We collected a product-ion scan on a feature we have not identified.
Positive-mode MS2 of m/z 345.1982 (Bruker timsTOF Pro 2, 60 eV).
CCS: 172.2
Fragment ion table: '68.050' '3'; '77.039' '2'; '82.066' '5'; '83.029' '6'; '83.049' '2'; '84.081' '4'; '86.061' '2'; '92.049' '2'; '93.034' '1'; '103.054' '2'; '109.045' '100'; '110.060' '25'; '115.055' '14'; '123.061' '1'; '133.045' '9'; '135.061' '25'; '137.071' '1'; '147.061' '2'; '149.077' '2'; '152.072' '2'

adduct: [M+H]+
formula: C20H25FN2O2
smiles: Cc1noc(C)c1CCC(=O)N1CCCCC1Cc1ccc(F)cc1
